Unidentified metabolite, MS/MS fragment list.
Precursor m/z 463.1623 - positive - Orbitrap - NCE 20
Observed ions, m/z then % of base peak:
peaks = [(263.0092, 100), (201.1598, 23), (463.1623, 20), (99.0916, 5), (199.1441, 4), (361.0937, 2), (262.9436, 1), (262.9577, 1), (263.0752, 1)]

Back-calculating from [M+H]+, 463.1623 - 1.0073 yields a neutral mass of 462.1550 Da.
formula_candidates=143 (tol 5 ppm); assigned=C24H28ClFN2O2S; error=+1.3 ppm; rdbe=11
Going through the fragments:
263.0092 C14H9ClFS+, loss of C10H20N2O2
201.1598 C10H21N2O2+, loss of C14H8ClFS
199.1441 C10H19N2O2+, loss of C14H10ClFS
99.0916 C5H11N2+, loss of C19H18ClFO2S
In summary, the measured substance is Fc1ccc2c(c1)Sc1ccc(Cl)cc1CC2N1CCN(CCC2OCCCO2)CC1, of composition C24H28ClFN2O2S.
